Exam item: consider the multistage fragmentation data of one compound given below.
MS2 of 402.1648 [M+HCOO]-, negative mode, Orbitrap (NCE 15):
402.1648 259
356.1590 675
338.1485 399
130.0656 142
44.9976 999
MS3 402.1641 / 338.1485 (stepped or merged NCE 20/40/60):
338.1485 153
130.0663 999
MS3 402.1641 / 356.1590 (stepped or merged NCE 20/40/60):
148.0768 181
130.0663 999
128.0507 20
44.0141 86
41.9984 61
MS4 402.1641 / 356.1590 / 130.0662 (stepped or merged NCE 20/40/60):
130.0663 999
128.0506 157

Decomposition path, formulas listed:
C18H23F3N3O4-, minus CH4O3 gives C17H19F3N3O-
C18H23F3N3O4-, minus CH2O2 gives C17H21F3N3O2-, minus C8H13F3N2O2 gives C9H8N-
FORMULA	C17H22F3N3O2
SMILES	O=C(NCC1CCN(CC(F)(F)F)C1)NC1c2ccccc2CC1O
